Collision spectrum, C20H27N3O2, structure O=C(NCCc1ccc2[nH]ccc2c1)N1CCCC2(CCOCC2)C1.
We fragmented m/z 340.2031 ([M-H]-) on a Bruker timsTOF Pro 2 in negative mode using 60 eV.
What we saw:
major, 30-100%	129.059,130.067
moderate, 5-30%	116.053,185.072
Ion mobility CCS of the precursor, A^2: 180.5
